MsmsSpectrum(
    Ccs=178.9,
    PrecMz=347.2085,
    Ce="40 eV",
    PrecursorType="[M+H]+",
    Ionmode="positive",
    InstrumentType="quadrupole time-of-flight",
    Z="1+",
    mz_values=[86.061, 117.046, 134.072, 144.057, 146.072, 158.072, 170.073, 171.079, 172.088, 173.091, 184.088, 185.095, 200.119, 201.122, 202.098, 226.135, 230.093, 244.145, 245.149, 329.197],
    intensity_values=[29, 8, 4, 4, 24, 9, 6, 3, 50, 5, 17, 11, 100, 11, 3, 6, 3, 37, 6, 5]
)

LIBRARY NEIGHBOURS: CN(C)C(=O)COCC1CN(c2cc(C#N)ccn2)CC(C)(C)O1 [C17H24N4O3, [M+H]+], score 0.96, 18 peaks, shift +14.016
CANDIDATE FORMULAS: C15H27FN4O4 (-1.2 ppm), C18H26N4O3 (+2.1 ppm), C12H27N8O2P (+5.1 ppm), C23H26N2O (-9.5 ppm); 28 CHNOPSFCl formulas within 10 ppm
FORMULA: C18H26N4O3
FRAGMENTS: 244.145 C14H18N3O+, 200.119 C12H14N3+, 172.088 C10H10N3+, 146.072 C8H8N3+, 86.061 C4H8NO+
SMILES: Cc1ccc(N2CC(COCC(=O)N(C)C)OC(C)(C)C2)nc1C#N
